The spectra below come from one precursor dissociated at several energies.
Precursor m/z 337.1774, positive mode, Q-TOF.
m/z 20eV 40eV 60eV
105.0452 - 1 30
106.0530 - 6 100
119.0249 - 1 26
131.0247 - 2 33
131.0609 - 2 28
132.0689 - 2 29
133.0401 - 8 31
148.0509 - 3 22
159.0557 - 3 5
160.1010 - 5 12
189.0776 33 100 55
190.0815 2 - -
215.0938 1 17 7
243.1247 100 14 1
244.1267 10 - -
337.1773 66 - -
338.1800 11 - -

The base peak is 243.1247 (C13H15N4O+) when the collision energy is low and 106.0530 (C6H6N2+) when it is high.
Adduct: [M+H]+
Fragments: 243.1247 C13H15N4O+; 215.0938 C11H11N4O+; 189.0776 C9H9N4O+; 160.1010 C10H12N2+; 148.0509 C7H6N3O+; 132.0689 C8H8N2+; 131.0609 C8H7N2+; 131.0247 C7H3N2O+
Formula: C18H20N6O
Name: N-{1-[3-(3-methyl-1,2,4-oxadiazol-5-yl)pyridin-2-yl]piperidin-4-yl}pyridin-3-amine
Smiles: Cc1noc(-c2cccnc2N2CCC(Nc3cccnc3)CC2)n1
